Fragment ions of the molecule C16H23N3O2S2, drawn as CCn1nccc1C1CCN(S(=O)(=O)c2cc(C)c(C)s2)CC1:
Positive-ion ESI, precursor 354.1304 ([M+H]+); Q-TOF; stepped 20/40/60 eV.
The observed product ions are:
strong (>30%): 354.131
medium (5-30%): 95.061 99.027 111.027 123.092 127.022 137.108 174.989
weak (<5%): 109.077 121.076 178.134 242.096
Ion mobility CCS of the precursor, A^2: 188.6
